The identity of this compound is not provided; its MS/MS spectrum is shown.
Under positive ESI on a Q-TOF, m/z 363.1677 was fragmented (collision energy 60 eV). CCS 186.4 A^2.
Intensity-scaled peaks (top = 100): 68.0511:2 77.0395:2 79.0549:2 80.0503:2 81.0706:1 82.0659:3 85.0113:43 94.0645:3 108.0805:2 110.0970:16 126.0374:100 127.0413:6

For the [M+H]+ case the neutral comes to 363.1677 - 1.0073 = 362.1604 Da.
Exam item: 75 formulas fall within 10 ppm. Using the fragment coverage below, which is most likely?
C18H26N4S2 +1.5 ppm, 100%
C15H27FN4OS2 -1.7 ppm, 100%
C10H22N10O3S +2.0 ppm, 100%
C14H26N4O5S -5.4 ppm, 100%
Tied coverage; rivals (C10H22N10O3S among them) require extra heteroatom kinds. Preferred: C18H26N4S2, +1.5 ppm, RDBE 8.
Observed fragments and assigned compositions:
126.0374 C6H8NS+, loss of C12H19N3S
110.0970 C7H12N+, loss of C11H15N3S2
94.0645 C6H8N+, loss of C12H19N3S2
82.0659 C5H8N+, loss of C13H19N3S2
Identity: 6-[(2,4-dimethyl-1,3-thiazol-5-yl)methyl]-N-methyl-N-[(1,3-thiazol-2-yl)methyl]-6-azaspiro[2.5]octan-1-amine, C18H26N4S2, structure Cc1nc(C)c(CN2CCC3(CC2)CC3N(C)Cc2nccs2)s1.
